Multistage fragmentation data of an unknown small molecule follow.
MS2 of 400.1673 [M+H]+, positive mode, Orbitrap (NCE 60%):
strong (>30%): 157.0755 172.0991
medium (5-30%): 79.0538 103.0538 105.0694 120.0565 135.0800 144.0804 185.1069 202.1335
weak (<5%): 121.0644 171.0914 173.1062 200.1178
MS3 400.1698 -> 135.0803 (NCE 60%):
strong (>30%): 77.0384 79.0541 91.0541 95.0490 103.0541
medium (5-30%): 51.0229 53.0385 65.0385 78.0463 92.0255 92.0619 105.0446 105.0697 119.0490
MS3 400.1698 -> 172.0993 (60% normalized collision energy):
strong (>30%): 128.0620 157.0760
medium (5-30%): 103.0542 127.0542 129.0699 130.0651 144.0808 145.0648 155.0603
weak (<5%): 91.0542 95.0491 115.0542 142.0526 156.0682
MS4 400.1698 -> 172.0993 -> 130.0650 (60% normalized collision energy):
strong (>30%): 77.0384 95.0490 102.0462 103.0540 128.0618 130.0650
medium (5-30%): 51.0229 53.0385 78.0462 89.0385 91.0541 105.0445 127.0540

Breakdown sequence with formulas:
C21H26N3O3S+ -(C12H15N3O2S)-> C9H11O+
C21H26N3O3S+ -(C10H14NO3S)-> C11H12N2+ -(C2H4N)-> C9H8N+
Suggest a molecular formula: C21H25N3O3S. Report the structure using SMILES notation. COc1ccc(CCS(=O)(=O)NCCc2ccc(-c3ccnn3C)cc2)cc1.
